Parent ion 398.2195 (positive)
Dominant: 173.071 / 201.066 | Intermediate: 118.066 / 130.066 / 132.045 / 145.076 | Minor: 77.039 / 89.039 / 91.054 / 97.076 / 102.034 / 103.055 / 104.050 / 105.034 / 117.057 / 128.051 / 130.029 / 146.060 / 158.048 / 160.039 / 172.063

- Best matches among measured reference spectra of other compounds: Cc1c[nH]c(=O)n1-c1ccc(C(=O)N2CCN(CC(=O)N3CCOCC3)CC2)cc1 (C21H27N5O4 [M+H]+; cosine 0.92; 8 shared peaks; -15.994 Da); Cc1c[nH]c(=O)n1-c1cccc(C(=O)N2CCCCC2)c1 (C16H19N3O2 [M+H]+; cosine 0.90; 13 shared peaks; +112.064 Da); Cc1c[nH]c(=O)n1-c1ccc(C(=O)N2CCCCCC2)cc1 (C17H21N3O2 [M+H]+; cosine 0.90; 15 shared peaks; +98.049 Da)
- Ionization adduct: [M+H]+
- Formula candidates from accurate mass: C19H32N3O4P (-2.1 ppm), C21H27N5O3 (+2.1 ppm), C20H31NO7 (+5.5 ppm), C18H29ClFN7 (-8.8 ppm), C18H37Cl2N3S (+9.3 ppm); 55 CHNOPSFCl formulas within 10 ppm
- Formula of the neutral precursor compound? C21H27N5O3
- Formula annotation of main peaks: 201.066 C11H9N2O2+; 173.071 C10H9N2O+; 146.060 C9H8NO+; 145.076 C9H9N2+; 132.045 C8H6NO+; 130.066 C9H8N+; 130.029 C8H4NO+; 118.066 C8H8N+
- Inferred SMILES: C1CCCN1C(=O)CN1CCN(C(=O)c2ccc(-n3c(C)c[nH]c3=O)cc2)CC1
- Instrument: Bruker timsTOF Pro 2
- Which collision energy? 60 eV
- CCS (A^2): 212.8
